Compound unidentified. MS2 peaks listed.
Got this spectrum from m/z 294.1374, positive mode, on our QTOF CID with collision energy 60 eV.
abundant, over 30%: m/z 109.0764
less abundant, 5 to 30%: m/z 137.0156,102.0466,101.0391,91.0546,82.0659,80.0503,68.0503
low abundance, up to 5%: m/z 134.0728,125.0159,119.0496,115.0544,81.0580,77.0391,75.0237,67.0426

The [M+H]+ assignment implies a neutral mass of 294.1374 - 1.0073 = 293.1301 Da.
Accurate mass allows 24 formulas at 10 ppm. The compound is C15H20ClN3O (+2.2 ppm, 7 rings plus double bonds).
With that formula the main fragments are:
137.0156 C8H6Cl+, loss of C7H15N3O
109.0764 C6H9N2+, loss of C9H12ClNO
102.0466 C8H6+, loss of C7H15ClN3O
101.0391 C8H5+, loss of C7H16ClN3O
91.0546 C7H7+, loss of C8H14ClN3O; benzyl/tropylium
80.0503 C5H6N+, loss of C10H15ClN2O
77.0391 C6H5+, loss of C9H16ClN3O; phenyl
75.0237 C6H3+, loss of C9H18ClN3O
68.0503 C4H6N+, loss of C11H15ClN2O
Possible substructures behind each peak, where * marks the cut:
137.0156 *CC(*)c1ccc(Cl)cc1
109.0764 *Cc1nn(C)cc1C
77.0391 *c1ccc(*)cc1
75.0237 *c1ccc(*)cc1
Annotated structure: [1-(4-chlorophenyl)-2-methoxyethyl][(1,4-dimethyl-1H-pyrazol-3-yl)methyl]amine (C15H20ClN3O), Clc1ccc(C(COC)NCc2nn(C)cc2C)cc1
